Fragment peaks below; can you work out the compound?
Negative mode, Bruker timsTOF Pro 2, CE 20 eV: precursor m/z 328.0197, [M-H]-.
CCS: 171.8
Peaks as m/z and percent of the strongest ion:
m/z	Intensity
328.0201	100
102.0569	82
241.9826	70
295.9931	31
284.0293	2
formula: C13H16BrNO4
smiles: COCCC(=O)NC(CC(=O)O)c1ccc(Br)cc1
